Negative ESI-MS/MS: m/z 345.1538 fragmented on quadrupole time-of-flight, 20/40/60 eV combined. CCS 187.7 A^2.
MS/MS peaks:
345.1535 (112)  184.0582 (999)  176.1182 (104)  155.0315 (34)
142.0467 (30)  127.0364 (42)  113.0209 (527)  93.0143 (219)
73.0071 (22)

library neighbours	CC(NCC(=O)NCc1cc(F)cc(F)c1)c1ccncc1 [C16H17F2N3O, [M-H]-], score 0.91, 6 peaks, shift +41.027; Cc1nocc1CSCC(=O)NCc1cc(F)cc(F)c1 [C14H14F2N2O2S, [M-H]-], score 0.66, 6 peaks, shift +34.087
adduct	[M-H]-
candidate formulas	C18H20F2N4O (+1.6 ppm), C12H23ClN8O2 (-6.3 ppm), C8H24ClFN10S (+9.3 ppm), C10H21F3N6O4 (+9.9 ppm); 58 CHNOPSFCl formulas within 10 ppm
formula	C18H20F2N4O
smiles	CCc1ncc2c(n1)CN(CC(=O)NCc1cc(F)cc(F)c1)CC2
name	N-[(3,5-difluorophenyl)methyl]-2-{2-ethyl-5H,6H,7H,8H-pyrido[3,4-d]pyrimidin-7-yl}acetamide
